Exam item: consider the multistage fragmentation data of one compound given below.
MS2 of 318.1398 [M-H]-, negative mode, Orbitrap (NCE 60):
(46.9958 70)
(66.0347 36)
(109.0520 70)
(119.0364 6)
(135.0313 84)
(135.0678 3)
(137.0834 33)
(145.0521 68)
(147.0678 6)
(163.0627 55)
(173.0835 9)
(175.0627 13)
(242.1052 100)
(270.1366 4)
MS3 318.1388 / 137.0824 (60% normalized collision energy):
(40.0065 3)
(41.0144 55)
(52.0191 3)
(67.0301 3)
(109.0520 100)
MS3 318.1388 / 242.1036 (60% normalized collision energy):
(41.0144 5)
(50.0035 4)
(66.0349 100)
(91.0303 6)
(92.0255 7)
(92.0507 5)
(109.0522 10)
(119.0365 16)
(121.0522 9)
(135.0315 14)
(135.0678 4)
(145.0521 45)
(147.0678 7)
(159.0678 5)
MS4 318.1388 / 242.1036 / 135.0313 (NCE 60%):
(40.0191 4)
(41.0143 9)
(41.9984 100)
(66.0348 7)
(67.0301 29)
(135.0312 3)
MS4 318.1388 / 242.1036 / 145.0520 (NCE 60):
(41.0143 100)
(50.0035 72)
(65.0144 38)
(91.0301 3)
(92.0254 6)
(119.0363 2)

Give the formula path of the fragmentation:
C15H20N5OS-, minus C9H11NOS gives C6H9N4-
C15H20N5OS-, minus C3H8S gives C12H12N5O-, minus C7H9N gives C5H3N4O-
C15H20N5OS-, minus C3H8S gives C12H12N5O-, minus C5H7NO gives C7H5N4-
Question: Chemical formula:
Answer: C15H21N5OS
Question: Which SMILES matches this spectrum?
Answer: CSCCC(C(=O)Nc1n[nH]c(C2CCC2)n1)n1cccc1
